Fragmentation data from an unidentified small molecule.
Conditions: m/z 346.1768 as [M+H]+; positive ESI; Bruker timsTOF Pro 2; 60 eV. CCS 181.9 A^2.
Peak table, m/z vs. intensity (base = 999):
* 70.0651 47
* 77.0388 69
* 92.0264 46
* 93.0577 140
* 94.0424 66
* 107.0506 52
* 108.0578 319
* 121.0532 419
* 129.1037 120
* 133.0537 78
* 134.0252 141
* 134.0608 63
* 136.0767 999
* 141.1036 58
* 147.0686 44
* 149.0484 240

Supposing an [M+H]+ ion, M works out to 346.1768 - 1.0073 = 345.1695 Da.
For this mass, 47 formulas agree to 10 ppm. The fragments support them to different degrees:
C11H23N9O2S -0.1 ppm, 100%
C15H24FN3O5 -1.4 ppm, 95%
C18H23N3O4 +1.9 ppm, 100%
C12H24N7O3P +4.9 ppm, 100%
C11H20FN9O3 +6.4 ppm, 100%
Tied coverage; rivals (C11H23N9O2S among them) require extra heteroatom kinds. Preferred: C18H23N3O4, +1.9 ppm, RDBE 9.
Going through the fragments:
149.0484 C8H7NO2+, loss of C10H17N2O2
136.0767 C8H10NO+, loss of C10H14N2O3
134.0608 C8H8NO+, loss of C10H16N2O3
134.0252 C7H4NO2+, loss of C11H20N2O2
133.0537 C8H7NO+, loss of C10H17N2O3
129.1037 C6H13N2O+, loss of C12H11NO3
121.0532 C7H7NO+, loss of C11H17N2O3
93.0577 C6H7N+, loss of C12H17N2O4
77.0388 C6H5+, loss of C12H19N3O4; phenyl
Fragment-to-structure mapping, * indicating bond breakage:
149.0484 *C(=O)N(*)c1ccc(OC)cc1
136.0767 *CN(*)c1ccc(OC)cc1
134.0608 *CN(*)c1ccc(OC)cc1
133.0537 *CN(*)c1ccc(OC)cc1
Formula C18H23N3O4 - structure COc1ccc(N2CC(C(=O)N(C)C3CCN(C)C3=O)CC2=O)cc1.
